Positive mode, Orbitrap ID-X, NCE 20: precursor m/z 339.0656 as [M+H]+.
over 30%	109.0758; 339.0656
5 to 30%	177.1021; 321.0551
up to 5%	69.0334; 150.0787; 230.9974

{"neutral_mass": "338.0589", "precursor_ion": "C16H17Cl2N2O2+", "fragments": "321.0551 C16H15Cl2N2O+, 177.1021 C10H13N2O+, 109.0758 C6H9N2+", "neutral_losses": "H2O (water) to 321.0551", "formula": "C16H16Cl2N2O2", "rdbe": "9", "groups": "amide, benzene ring, pyridine, aryl chloride", "smiles": "Cc1ccc(NC(=O)CCCOc2ccc(Cl)cc2Cl)nc1", "name": "4-(2,4-dichlorophenoxy)-N-(5-methylpyridin-2-yl)butanamide"}
